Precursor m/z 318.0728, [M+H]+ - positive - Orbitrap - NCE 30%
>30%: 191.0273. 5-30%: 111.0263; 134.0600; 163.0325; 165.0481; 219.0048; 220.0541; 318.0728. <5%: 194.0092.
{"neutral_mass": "317.0657", "precursor_ion": "C15H16N3OS2+", "fragments": "220.0541 C10H10N3OS+, 219.0048 C10H7N2S2+, 191.0273 C9H7N2OS+, 165.0481 C8H9N2S+, 163.0325 C8H7N2S+, 111.0263 C6H7S+", "formula": "C15H15N3OS2", "rdbe": "10", "groups": "amide; thiophene; thiazole", "smiles": "Cc1nc(-n2cccc2)sc1C(=O)NCCc1ccsc1"}
